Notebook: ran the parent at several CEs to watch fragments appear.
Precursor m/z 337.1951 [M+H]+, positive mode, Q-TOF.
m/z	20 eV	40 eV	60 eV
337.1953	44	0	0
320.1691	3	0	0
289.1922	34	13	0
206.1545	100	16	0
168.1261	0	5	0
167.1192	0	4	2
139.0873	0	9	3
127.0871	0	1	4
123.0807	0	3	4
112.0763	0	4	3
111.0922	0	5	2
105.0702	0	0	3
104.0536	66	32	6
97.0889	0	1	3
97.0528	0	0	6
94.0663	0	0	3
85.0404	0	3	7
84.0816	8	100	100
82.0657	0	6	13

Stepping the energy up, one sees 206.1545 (C13H20NO+) lose its lead to 84.0816 (C5H10N+).
Question: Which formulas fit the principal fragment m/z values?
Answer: 289.1922 C17H25N2O2+; 206.1545 C13H20NO+; 104.0536 C4H10NS+; 84.0816 C5H10N+; 82.0657 C5H8N+
Question: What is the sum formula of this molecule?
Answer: C18H28N2O2S
Question: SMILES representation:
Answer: CSCCC(N)C(=O)N1CCC(Oc2cc(C)ccc2C)CC1
